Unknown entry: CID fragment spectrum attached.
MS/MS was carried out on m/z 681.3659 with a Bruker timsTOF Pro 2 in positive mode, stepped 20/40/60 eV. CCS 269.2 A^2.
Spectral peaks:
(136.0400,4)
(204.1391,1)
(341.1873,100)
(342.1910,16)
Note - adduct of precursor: [2M+H]+. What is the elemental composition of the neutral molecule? C20H24N2O3. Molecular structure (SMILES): COc1ccccc1CC1CCN(C(=O)c2ccn(C)c(=O)c2)CC1.
